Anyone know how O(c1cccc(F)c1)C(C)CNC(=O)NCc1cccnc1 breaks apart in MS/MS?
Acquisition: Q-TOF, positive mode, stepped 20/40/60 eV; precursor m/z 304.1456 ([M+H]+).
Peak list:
<pre>
79.0420(3)
80.0497(6)
92.0502(14)
93.0578(32)
107.0611(25)
109.0766(5)
121.0405(4)
135.0562(100)
150.0668(4)
170.0987(10)
192.1139(22)
304.1464(53)
</pre>
